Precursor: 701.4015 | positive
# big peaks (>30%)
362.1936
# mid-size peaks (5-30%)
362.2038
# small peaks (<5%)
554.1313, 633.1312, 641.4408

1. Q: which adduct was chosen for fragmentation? [2M+Na]+
2. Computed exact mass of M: 339.2059
3. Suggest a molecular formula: C19H25N5O
4. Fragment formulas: 362.1936 C19H25N5NaO+
5. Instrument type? Bruker timsTOF Pro 2
6. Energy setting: 40 eV
7. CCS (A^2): 266.2
